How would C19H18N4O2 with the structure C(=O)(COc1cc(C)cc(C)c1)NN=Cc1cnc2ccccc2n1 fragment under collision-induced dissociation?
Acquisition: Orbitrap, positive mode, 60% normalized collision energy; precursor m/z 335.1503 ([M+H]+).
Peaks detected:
> 30 %: 79.054 105.070 123.080 130.052 135.080 143.060 156.055 157.076
